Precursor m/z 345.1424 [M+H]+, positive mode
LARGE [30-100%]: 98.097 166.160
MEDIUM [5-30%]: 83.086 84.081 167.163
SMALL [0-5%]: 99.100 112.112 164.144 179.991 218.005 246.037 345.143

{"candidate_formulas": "C15H30Cl2O2S (+2.2 ppm), C14H24N4O2S2 (+3.1 ppm), C10H20F3N6O2P (+4.0 ppm); 70 CHNOPSFCl formulas within 10 ppm", "formula": "C14H24N4O2S2", "rdbe": "5", "smiles": "NS(=O)(=O)c1cnc(NC2CCN(CC3CCCC3)CC2)s1", "instrument": "Bruker timsTOF Pro 2", "collision_energy": "40 eV", "ccs": "183.1"}
